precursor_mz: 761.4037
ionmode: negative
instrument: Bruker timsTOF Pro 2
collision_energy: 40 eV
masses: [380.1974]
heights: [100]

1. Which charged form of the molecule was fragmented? [2M-H]-
2. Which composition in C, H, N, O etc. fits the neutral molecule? C22H27N3O3
